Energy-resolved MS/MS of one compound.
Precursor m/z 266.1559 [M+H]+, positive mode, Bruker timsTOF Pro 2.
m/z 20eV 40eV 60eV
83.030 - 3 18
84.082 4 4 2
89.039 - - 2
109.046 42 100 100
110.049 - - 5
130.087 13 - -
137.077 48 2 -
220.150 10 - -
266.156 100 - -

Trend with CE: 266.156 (C15H21FNO2+) dominant early, 109.046 (C7H6F+) dominant late.
FORMULA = C15H20FNO2
SMILES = N1(CC(C)c2ccc(F)cc2)CCCCC1C(=O)O
